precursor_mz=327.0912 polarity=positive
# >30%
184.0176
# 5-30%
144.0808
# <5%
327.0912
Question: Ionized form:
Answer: [M+H]+
Question: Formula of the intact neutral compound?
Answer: C16H14N4O2S
Question: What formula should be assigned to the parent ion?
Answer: C16H15N4O2S+
Question: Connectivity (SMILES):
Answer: Cc1n[nH]c(SCC(=O)Nc2ccc3ccccc3c2)nc1=O
Question: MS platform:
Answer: Orbitrap ID-X
Question: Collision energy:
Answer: NCE 15%
